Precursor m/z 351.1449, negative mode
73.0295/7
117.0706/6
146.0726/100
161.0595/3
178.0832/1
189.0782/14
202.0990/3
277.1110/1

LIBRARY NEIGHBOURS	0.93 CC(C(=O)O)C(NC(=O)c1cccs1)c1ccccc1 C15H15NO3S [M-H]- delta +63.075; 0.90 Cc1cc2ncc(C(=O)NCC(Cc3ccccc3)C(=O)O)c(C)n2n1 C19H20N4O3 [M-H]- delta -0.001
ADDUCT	[M-H]-
FORMULA	C19H20N4O3
FRAGMENTS	189.0782 C9H9N4O-; 161.0595 C10H9O2-; 146.0726 C8H8N3-; 117.0706 C9H9-; 73.0295 C3H5O2-
GROUPS	carboxylic acid, amide, benzene ring, pyrazole, pyrimidine
NAME	3-({2,7-dimethylpyrazolo[1,5-a]pyrimidin-6-yl}formamido)-2-methyl-3-phenylpropanoic acid
SMILES	Cc1cc2ncc(C(=O)NC(c3ccccc3)C(C)C(=O)O)c(C)n2n1
INSTRUMENT	Bruker timsTOF Pro 2
COLLISION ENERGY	40 eV
CCS	190.8
